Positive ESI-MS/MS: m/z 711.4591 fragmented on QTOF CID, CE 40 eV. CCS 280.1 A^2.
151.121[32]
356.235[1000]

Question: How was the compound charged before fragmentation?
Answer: [2M+H]+
Question: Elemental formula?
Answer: C21H29N3O2
